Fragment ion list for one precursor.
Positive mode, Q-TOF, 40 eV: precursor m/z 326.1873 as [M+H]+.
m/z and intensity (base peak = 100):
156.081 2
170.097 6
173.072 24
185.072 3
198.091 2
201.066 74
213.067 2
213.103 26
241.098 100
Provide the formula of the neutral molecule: C19H23N3O2
Output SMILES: O=C(CCc1nc2ccccc2c(=O)n1C1CC1)NCC1CCC1
